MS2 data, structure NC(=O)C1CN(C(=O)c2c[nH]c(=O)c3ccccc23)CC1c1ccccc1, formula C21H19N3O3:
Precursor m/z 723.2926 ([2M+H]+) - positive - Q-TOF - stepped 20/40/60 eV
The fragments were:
[172.0398,20%](C10H6NO2+) [174.0920,11%](C11H12NO+)
[191.1186,97%](C11H15N2O+) [217.0975,2%](C12H13N2O2+)
[362.1506,100%](C21H20N3O3+)
CCS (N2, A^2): 267.5
